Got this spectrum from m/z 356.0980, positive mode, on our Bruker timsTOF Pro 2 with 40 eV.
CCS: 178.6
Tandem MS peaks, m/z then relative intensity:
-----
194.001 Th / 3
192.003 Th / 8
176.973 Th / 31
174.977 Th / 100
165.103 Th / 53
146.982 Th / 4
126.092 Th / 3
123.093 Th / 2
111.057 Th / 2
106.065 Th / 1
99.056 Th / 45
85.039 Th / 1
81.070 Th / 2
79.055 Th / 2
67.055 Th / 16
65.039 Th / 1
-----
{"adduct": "[M+H]+", "candidate_formulas": "C12H18FNO10 (-2.1 ppm), C16H16ClF2N3O2 (+2.3 ppm), C17H11F2N5O2 (+7.4 ppm), C19H17NO4S (+8.2 ppm), C9H21F3N3O4PS (-9.9 ppm); 101 CHNOPSFCl formulas within 10 ppm", "formula": "C16H16ClF2N3O2", "smiles": "Cc1nnc(CC2CCC(NC(=O)c3ccc(F)c(Cl)c3F)C2)o1", "name": "3-chloro-2,4-difluoro-N-[(1S,3R)-3-[(5-methyl-1,3,4-oxadiazol-2-yl)methyl]cyclopentyl]benzamide"}
